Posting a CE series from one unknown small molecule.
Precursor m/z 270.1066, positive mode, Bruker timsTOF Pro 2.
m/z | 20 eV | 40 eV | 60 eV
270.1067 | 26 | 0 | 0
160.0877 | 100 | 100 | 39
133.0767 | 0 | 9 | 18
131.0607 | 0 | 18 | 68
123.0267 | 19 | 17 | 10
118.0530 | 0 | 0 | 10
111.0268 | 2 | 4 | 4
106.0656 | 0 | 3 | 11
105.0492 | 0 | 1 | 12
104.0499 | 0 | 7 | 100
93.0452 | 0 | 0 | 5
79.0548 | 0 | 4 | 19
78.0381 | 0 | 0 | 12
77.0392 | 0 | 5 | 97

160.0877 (C9H10N3+) dominates at low energy and 104.0499 (C7H6N+) at high energy.
Adduct	[M+H]+
Formula	C15H15N3S
Smiles	Cc1cc(C)c(C#N)c(N2CCc3sccc3C2)n1
